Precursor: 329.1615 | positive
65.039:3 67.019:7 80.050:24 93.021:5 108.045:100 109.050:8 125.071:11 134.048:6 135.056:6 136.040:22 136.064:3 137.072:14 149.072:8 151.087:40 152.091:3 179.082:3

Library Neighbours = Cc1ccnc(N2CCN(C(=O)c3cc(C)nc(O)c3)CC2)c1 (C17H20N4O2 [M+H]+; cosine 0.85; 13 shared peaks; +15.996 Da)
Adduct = [M+H]+
Neutral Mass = 328.1535
Candidate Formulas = C17H20N4O3 (+2.1 ppm), C14H27ClF2N2S (-2.8 ppm), C16H24O7 (+6.2 ppm), C14H24N4O3S (-8.2 ppm); 43 CHNOPSFCl formulas within 10 ppm
Formula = C17H20N4O3
Groups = amide, methoxy, pyridine, piperazine
Smiles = COc1ccnc(N2CCN(C(=O)c3cc(C)nc(O)c3)CC2)c1
Instrument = Bruker timsTOF Pro 2
Collision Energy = 60 eV
Ccs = 175.6
